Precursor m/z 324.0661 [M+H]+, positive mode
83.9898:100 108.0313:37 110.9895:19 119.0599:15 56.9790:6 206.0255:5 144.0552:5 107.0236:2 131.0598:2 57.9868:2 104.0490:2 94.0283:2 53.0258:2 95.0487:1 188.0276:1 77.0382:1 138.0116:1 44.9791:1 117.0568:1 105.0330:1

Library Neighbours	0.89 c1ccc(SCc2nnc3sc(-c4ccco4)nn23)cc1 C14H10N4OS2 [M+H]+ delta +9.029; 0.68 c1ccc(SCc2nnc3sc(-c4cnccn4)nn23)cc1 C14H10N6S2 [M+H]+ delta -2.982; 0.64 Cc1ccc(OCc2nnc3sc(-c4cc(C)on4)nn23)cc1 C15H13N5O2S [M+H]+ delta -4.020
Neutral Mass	323.0589
Candidate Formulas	C14H9N7OS (-0.3 ppm), C12H11FN5O3P (+1.5 ppm), C19H11F2NS (+2.5 ppm), C11H15F2N3O2S2 (+4.5 ppm); 39 CHNOPSFCl formulas within 5 ppm
Formula	C14H9N7OS
Smiles	c1coc(-c2nn3c(Cn4nnc5ccccc54)nnc3s2)c1
Instrument	Orbitrap ID-X
Collision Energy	NCE 60%
